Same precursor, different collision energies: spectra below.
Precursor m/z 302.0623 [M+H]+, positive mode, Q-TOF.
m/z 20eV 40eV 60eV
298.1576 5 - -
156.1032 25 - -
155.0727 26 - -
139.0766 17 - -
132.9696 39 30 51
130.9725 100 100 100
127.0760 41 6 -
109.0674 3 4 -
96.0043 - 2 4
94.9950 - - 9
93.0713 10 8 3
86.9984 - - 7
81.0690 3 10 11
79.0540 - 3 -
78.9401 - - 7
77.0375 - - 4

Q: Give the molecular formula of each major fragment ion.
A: 156.1032 C8H14NO2+, 139.0766 C8H11O2+, 130.9725 C5H4ClS+, 127.0760 C7H11O2+, 81.0690 C6H9+
Q: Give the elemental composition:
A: C13H16ClNO3S
Q: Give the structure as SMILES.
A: O=C(O)C1CCC(C(=O)NCc2ccc(Cl)s2)CC1
Q: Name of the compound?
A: (1r,4r)-4-{[(5-chlorothiophen-2-yl)methyl]carbamoyl}cyclohexane-1-carboxylic acid
